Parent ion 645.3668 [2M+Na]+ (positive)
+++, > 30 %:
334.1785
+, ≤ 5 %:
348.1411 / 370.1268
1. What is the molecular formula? C20H25NO2
2. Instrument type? Bruker timsTOF Pro 2
3. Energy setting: 20 eV
4. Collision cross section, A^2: 253.7
